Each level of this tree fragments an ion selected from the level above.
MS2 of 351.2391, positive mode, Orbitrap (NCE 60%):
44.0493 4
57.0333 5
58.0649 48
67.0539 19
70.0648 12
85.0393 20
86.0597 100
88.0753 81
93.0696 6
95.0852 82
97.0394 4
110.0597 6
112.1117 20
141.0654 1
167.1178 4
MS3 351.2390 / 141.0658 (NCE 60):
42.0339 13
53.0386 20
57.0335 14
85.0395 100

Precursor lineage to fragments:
C18H31N4O3+, minus C12H22N2O gives C6H9N2O2+
Precursor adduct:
[M+H]+
Which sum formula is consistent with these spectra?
C18H30N4O3
SMILES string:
CCc1onc(C)c1NC(=O)NCC1(N2CCOCC2)CCCCC1
